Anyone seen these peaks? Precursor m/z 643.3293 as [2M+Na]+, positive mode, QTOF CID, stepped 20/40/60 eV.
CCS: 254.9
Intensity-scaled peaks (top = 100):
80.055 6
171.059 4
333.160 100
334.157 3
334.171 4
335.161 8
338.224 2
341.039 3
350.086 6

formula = C16H26N2O2S
smiles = CC(CO)(NCC(=O)NCc1cccs1)C1CCCCC1
